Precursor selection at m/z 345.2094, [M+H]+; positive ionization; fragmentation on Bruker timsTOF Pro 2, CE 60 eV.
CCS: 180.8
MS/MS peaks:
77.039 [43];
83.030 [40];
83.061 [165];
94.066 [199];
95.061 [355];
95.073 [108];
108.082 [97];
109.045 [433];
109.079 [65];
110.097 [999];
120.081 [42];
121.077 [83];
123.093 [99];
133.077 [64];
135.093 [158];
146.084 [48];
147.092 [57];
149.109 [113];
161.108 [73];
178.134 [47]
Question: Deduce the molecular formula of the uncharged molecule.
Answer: C19H25FN4O
Question: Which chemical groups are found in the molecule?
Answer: amide, tertiary amine, benzene ring, piperidine, imidazole, aryl fluoride
Question: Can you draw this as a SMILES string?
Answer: CN1CCCC(CNC(=O)Cc2ccccc2F)C1c1cncn1C
